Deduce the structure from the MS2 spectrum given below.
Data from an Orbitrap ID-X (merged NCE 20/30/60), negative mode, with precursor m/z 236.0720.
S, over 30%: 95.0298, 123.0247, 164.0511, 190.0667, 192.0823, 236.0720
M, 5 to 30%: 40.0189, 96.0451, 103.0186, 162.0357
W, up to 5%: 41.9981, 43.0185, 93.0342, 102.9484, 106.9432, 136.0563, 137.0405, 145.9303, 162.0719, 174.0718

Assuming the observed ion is [M-H]-, M is 236.0720 + 1.0073 = 237.0793 Da.
Neutral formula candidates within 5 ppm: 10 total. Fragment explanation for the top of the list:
C7H13ClFN5O 0.0 ppm, 34%
C6H13FN5O2P +0.8 ppm, 65%
C12H12FNO3 -3.6 ppm, 98%
Flag: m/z 174.0718 has no C6H13FN5O2P-derived formula; C12H12FNO3 gives C11H9FN-.
Scoring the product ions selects C12H12FNO3 (mass error -3.6 ppm, RDBE 7).
My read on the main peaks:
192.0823 C11H11FNO-, loss of carbon dioxide (CO2)
190.0667 C11H9FNO-, loss of formic acid (or H2O + CO) (CH2O2)
162.0719 C10H9FN-, loss of C2H2O3
162.0357 C9H5FNO-, loss of C3H6O2 (methyl acetate or propionic acid)
123.0247 C7H4FO-, loss of C5H7NO2
103.0186 C7H3O-, loss of C5H8FNO2
96.0451 C5H6NO-, loss of C7H5FO2
95.0298 C6H4F-, loss of C6H7NO3
40.0189 C2H2N-, loss of C10H9FO3
Rough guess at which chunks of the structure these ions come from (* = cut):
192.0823 *C1CCCN1C(=O)c1ccc(F)cc1
190.0667 *C1CCCN1C(=O)c1ccc(F)cc1
162.0357 *CCN(*)C(=O)c1ccc(F)cc1
123.0247 *C(=O)c1ccc(F)cc1
Formula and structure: C12H12FNO3; O=C(O)C1CCCN1C(=O)c1ccc(F)cc1
